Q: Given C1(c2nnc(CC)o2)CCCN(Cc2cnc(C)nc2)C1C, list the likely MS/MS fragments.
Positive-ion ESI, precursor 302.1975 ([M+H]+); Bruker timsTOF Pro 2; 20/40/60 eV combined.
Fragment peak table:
strong (>30%): 107.061 167.120 302.197
medium (5-30%): 80.049 138.106 153.103 261.172
Collision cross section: 195.6
